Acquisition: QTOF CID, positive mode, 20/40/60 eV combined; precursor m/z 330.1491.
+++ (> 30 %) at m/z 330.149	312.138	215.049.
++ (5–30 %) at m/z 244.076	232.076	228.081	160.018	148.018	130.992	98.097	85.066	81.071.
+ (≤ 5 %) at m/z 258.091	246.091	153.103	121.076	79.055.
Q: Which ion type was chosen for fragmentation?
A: [M+H]+
Q: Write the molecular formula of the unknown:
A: C14H23N3O4S
Q: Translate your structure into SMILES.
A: C1COCCC1n1cc(S(=O)(=O)NC2CCCCC2O)cn1
